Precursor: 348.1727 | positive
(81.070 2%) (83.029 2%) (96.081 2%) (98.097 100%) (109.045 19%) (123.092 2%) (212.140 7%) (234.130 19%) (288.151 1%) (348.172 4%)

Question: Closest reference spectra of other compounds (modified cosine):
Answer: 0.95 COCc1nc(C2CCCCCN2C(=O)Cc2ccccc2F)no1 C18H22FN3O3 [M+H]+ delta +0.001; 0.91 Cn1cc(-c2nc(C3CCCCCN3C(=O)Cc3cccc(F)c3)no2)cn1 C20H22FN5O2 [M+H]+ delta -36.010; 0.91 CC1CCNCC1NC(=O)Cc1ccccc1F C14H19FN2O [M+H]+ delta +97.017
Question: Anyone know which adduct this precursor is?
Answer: [M+H]+
Question: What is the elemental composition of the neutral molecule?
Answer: C18H22FN3O3
Question: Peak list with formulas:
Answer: 234.130 C14H17FNO+; 109.045 C7H6F+; 98.097 C6H12N+
Question: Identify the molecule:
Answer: 2-(3-fluorophenyl)-1-{2-[5-(methoxymethyl)-1,2,4-oxadiazol-3-yl]azepan-1-yl}ethan-1-one
Question: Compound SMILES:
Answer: c1ccc(CC(=O)N2CCCCCC2c2noc(COC)n2)cc1F
Question: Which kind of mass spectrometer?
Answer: Bruker timsTOF Pro 2
Question: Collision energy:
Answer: stepped 20/40/60 eV
Question: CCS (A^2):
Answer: 178.2
